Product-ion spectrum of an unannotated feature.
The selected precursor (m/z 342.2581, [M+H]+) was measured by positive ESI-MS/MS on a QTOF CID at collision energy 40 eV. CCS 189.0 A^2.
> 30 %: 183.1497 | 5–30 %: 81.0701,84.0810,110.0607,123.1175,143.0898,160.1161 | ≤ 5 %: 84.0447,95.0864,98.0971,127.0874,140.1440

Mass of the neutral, [M+H]+ basis: 342.2581 - 1.0073 = 341.2508 Da
Got 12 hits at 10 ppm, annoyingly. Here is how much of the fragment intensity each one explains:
C18H35N3OS +2.2 ppm, 100%
C20H33F2NO -6.4 ppm, 39%
C18H32FN3O2 +8.7 ppm, 92%
C15H31N7O2 -9.1 ppm, 92%
Fragment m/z 160.1161 (C8H18NS+) is derivable from C18H35N3OS only; C15H31N7O2 lacks the atoms for it.
Formula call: C18H35N3OS | +2.2 ppm | RDBE 3
Fragment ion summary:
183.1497 C10H19N2O+, loss of C8H17NS
160.1161 C8H18NS+, loss of C10H18N2O
143.0898 C8H15S+, loss of C10H21N3O
140.1440 C9H18N+, loss of C9H18N2OS
127.0874 C6H11N2O+, loss of C12H25NS
123.1175 C9H15+, loss of C9H21N3OS
110.0607 C6H8NO+, loss of C12H28N2S
84.0810 C5H10N+, loss of C13H26N2OS; tetrahydropyridinium (piperidine type)
81.0701 C6H9+, loss of C12H27N3OS
Output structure CCSC1CCCCC1NC(=O)NC1CC(C)(C)NC(C)(C)C1, formula C18H35N3OS.
